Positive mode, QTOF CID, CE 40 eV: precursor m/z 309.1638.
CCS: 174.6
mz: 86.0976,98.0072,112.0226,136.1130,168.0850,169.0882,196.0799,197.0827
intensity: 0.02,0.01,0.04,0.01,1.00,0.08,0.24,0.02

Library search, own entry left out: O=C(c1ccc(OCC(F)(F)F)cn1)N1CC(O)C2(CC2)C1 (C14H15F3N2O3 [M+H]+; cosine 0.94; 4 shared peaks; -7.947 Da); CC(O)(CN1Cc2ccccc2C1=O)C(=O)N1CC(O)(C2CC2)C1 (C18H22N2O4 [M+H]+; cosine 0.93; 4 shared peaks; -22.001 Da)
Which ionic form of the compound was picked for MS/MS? [M+H]+
Exact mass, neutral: 308.1558
Assigned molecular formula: C16H24N2O2S
Q: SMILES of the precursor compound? C1CCCCN1C(=O)Cn1c2c(sc1=O)CC(CC)CC2
